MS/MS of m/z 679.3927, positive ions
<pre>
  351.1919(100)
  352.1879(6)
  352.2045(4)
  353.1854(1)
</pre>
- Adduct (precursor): [2M+Na]+
- What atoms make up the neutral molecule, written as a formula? C17H24N6O
- MS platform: Bruker timsTOF Pro 2
- Which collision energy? 40 eV
- Collision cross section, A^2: 258.0
